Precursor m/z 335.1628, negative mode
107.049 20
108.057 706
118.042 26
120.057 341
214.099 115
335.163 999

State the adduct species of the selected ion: [M-H]-. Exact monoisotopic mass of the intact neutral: 336.1699. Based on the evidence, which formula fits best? C18H20N6O. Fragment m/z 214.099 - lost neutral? C6H7N3. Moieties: amide, benzene ring, pyrrolidine, pyrazole. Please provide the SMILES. Cc1cc(C)n(-c2ccc(C(=O)N3CCCC3c3nc[nH]n3)cc2)n1. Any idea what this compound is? 3-[(2R)-1-[4-(3,5-dimethyl-1H-pyrazol-1-yl)benzoyl]pyrrolidin-2-yl]-1H-1,2,4-triazole. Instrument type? Bruker timsTOF Pro 2. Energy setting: stepped 20/40/60 eV. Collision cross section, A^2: 184.8.
